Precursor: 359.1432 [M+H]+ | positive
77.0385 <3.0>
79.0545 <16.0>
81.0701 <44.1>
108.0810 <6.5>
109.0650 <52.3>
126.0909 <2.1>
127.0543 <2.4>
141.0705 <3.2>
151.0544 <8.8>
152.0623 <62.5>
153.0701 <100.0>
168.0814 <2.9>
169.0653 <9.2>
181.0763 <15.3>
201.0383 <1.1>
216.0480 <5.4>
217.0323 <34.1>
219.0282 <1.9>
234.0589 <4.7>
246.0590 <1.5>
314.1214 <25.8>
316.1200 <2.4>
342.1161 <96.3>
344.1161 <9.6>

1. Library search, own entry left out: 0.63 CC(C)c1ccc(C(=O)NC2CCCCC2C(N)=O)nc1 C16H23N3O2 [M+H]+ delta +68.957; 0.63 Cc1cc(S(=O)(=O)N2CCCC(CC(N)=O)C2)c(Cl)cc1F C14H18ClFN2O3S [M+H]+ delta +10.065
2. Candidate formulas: C19H22N2O3S (+2.3 ppm), C16H21ClF2N4O (-3.6 ppm), C15H26F3O2PS (+4.5 ppm); 90 CHNOPSFCl formulas within 10 ppm
3. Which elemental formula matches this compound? C19H22N2O3S
4. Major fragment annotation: 342.1161 C19H20NO3S+, 314.1214 C18H20NO2S+, 217.0323 C12H9O2S+, 153.0701 C12H9+, 152.0623 C12H8+, 109.0650 C7H9O+, 81.0701 C6H9+, 79.0545 C6H7+
5. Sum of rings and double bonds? 10
6. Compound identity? 2-{[1,1'-biphenyl]-4-sulfonamido}cyclohexane-1-carboxamide
7. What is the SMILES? c1(-c2ccccc2)ccc(S(=O)(=O)NC2CCCCC2C(N)=O)cc1
8. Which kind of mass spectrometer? Bruker timsTOF Pro 2
9. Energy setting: stepped 20/40/60 eV
10. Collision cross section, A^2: 188.5
